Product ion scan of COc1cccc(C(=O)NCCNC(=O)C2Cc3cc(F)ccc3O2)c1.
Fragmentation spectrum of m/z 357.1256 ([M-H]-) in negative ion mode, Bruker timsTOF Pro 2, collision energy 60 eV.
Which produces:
{"peaks": [[92.0273, 4, "C6H4O-"], [107.0516, 3], [111.0250, 6, "C6H4FO-"], [117.0332, 4, "C8H5O-"], [134.0407, 2, "C8H5FN-"], [135.0258, 26, "C8H4FO-"], [137.0412, 100, "C8H6FO-"], [162.0371, 13, "C9H5FNO-"]]}
